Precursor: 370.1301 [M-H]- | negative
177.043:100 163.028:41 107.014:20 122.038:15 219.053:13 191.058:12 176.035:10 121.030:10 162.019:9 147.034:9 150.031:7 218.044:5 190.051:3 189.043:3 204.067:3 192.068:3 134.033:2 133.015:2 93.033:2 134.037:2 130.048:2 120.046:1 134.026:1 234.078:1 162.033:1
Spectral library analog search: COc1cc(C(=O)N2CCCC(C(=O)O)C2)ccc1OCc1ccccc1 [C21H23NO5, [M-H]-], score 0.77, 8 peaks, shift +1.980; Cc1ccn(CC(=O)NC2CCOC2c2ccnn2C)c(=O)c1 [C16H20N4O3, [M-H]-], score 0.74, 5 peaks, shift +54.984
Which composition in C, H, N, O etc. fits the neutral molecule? C20H21NO6
Structure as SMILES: COc1cc(C(=O)N2CCOC(C(=O)O)C2)ccc1OCc1ccccc1
Instrument: Bruker timsTOF Pro 2
Collision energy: 60 eV
Collision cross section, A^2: 187.2
